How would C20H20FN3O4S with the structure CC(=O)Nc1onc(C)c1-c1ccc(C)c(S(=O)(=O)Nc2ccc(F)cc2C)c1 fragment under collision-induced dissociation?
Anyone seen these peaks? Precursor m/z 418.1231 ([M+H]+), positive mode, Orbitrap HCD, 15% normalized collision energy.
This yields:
[376.112, 100] C18H19FN3O3S+|[418.123, 36] C20H21FN3O4S+|[359.085, 27] C18H16FN2O3S+|[375.117, 13]|[125.063, 11]|[188.094, 10] C11H12N2O+|[162.091, 10]|[145.088, 8] C10H11N+|[189.102, 6] C11H13N2O+|[187.086, 5] C11H11N2O+|[171.068, 5].
